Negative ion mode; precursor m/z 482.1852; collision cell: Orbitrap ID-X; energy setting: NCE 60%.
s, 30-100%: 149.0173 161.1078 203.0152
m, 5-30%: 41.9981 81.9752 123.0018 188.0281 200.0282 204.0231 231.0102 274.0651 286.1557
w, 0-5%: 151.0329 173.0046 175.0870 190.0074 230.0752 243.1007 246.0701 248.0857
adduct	[M+HCOO]-
candidate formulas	C19H32FNO7S (-3.1 ppm), C18H25ClFN9O (+3.5 ppm), C23H27N5O2S (-3.5 ppm); 76 CHNOPSFCl formulas within 5 ppm
formula	C23H27N5O2S
diagnostic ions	41.9981 = cyanate
smiles	CCCC(NC(=O)c1cnc2snc(C)c2c1)C(=O)Nc1cccc(N2CCCC2)c1
